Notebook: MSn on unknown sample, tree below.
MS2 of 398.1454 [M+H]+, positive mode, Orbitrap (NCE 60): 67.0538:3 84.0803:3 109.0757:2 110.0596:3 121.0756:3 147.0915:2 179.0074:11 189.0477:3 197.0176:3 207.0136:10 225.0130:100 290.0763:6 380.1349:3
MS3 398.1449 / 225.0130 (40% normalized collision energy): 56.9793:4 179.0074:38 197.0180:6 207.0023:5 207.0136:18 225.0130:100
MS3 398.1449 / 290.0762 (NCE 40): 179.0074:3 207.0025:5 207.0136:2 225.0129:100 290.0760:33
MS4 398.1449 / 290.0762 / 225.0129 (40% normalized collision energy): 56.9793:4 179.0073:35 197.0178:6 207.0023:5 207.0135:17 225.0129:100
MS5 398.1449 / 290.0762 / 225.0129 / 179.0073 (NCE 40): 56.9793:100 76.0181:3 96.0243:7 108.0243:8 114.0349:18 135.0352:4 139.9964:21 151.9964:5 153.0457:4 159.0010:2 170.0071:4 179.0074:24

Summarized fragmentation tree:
C20H21FN5OS+, minus C8H16FN3 gives C12H5N2OS+
C20H21FN5OS+, minus C6H8N2 gives C14H13FN3OS+, minus C2H8FN gives C12H5N2OS+
Which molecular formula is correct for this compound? C20H20FN5OS
Elucidated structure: Cc1cccc(NCC2CCCN2C(=O)c2csc(-c3ncccc3F)n2)n1
